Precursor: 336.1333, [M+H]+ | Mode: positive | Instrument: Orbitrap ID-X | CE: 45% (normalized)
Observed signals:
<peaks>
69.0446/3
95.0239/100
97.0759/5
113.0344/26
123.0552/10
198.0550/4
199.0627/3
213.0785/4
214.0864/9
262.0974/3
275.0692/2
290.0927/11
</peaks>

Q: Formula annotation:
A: C19H17N3O3
Q: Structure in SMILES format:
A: CCn1nccc1C(=O)Nc1cc2oc3ccccc3c2cc1OC
